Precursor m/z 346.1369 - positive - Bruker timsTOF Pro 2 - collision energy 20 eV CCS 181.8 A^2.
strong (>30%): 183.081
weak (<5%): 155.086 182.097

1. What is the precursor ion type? [M+H]+
2. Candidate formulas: C13H20F5N3S (-0.5 ppm), C18H17F2N3O2 (+2.1 ppm), C13H26ClFNO4P (+7.0 ppm), C10H25Cl2N7S (+7.8 ppm); 67 CHNOPSFCl formulas within 10 ppm
3. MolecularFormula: C18H17F2N3O2
4. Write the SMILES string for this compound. Cc1ccc2c(C(=O)NC(C)c3noc(C(F)F)n3)c(C)ccc2c1
